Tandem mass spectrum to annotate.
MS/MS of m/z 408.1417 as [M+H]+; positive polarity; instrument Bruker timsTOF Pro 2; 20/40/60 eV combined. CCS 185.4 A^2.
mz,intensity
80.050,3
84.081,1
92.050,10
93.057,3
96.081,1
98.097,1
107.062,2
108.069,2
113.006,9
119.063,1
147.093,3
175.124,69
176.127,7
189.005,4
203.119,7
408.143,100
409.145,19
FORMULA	C19H25N3O3S2
GROUPS	amide; tertiary amine; pyridine; piperidine; thiophene
NAME	N-{[5-(ethanesulfonyl)thiophen-2-yl]methyl}-1-[(pyridin-4-yl)methyl]piperidine-2-carboxamide
SMILES	CCS(=O)(=O)c1ccc(CNC(=O)C2CCCCN2Cc2ccncc2)s1
